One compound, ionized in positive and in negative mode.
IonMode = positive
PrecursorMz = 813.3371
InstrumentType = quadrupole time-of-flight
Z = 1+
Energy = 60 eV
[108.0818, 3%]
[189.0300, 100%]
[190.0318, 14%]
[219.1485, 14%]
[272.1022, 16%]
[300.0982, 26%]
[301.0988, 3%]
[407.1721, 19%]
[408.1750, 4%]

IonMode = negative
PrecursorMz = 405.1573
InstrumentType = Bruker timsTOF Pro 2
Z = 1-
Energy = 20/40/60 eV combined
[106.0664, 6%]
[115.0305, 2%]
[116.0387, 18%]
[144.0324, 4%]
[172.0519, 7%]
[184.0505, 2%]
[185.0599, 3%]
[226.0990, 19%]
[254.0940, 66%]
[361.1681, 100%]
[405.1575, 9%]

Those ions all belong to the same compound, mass 406.1649 from 813.3371 as [2M+H]+, 406.1646 from 405.1573 as [M-H]-.
1. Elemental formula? C22H22N4O4
2. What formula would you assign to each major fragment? from the [M-H]- precursor, 361.1681 C21H21N4O2-; 254.0940 C14H12N3O2-; 226.0990 C13H12N3O-; 172.0519 C9H6N3O-; 116.0387 C7H4N2-
3. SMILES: CN(C(=O)C1CCN(C(=O)c2ccc3[nH]nc(C(=O)O)c3c2)CC1)c1ccccc1
4. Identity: 5-{4-[methyl(phenyl)carbamoyl]piperidine-1-carbonyl}-1H-indazole-3-carboxylic acid
